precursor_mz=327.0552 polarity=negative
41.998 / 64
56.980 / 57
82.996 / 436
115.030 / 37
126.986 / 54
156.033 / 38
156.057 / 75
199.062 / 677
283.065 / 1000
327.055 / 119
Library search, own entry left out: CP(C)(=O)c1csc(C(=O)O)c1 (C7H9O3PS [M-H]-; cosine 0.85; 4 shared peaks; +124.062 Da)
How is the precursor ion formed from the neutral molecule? [M-H]-
Molecular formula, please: C15H12N4O3S
Fragmentation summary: 283.065 C14H11N4OS-, 199.062 C10H7N4O-, 156.057 C9H6N3-, 126.986 C5H3O2S-, 82.996 C4H3S-, 41.998 CNO-
Diagnostic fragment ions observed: 41.998 = cyanate
Tentative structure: Cc1nc(-c2cccc(NC(=O)c3ccc(C(=O)O)s3)c2)n[nH]1
Instrument: Orbitrap ID-X
CE: stepped or merged NCE 15/20/60
